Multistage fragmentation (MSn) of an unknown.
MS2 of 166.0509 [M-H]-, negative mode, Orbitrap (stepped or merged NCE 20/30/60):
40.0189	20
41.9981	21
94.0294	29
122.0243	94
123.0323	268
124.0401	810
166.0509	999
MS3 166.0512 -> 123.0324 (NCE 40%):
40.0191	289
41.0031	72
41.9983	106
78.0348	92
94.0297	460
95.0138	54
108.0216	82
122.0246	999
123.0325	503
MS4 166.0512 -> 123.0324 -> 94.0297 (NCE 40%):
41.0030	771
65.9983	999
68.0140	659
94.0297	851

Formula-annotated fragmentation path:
C8H8NO3- -(C2H3O)-> C6H5NO2- -(CHO)-> C5H4NO-
Formula: C8H9NO3
Class: Benzene and substituted derivatives / Anilides
Smiles: CC(=O)Nc1ccc(O)c(O)c1
Name: 3-Hydroxyacetaminophen
